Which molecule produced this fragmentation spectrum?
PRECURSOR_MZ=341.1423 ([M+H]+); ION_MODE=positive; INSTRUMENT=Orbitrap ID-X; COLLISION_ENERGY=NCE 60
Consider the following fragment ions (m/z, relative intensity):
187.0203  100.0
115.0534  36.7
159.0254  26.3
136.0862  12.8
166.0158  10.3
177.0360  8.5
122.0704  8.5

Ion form [M+H]+; neutral M computed as 341.1423 - 1.0073 = 340.1350.
31 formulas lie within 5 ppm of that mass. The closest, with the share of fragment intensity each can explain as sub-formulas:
C7H20ClF3N8O2 +0.1 ppm, 62%
C10H16N10O4 -1.7 ppm, 95%
C18H20N4OS -2.2 ppm, 100%
C12H19F3N4O4 -2.4 ppm, 77%
C10H22ClFN8S -3.1 ppm, 64%
On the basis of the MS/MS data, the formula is C18H20N4OS (-2.2 ppm; 11 rings and double bonds).
Taking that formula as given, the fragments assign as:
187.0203 C11H7OS+, loss of C7H14N4
159.0254 C10H7S+, loss of C8H14N4O
136.0862 C7H10N3+, loss of C11H11NOS
122.0704 C6H8N3+, loss of C12H13NOS
We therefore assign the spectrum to CC(C)C(Cn1nccn1)NC(=O)c1ccc(-c2ccsc2)cc1, a compound of formula C18H20N4OS.
